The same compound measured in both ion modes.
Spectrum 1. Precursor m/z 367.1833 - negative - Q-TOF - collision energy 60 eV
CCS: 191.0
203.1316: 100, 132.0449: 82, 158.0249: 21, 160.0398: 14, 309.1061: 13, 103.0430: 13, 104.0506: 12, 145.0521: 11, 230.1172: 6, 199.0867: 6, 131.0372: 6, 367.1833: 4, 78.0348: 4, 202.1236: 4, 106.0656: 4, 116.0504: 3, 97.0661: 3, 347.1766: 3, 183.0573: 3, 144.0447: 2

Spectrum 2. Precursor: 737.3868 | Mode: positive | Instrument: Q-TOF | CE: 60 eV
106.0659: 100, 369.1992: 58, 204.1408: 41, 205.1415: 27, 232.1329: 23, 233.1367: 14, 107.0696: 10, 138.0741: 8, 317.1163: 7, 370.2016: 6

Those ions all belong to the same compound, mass 368.1906 from 367.1833 as [M-H]-; 368.1898 from 737.3868 as [2M+H]+.
formula	C19H26F2N2O3
fragments	from the [M-H]- precursor, 309.1061 C15H15F2N2O3-, 203.1316 C13H17NO-, 160.0398 C9H6NO2-, 158.0249 C9H4NO2-, 132.0449 C8H6NO-
smiles	FC1(F)COCCN(C(=O)Cc2ccc(NC(=O)CC(C)(C)C)cc2)C1
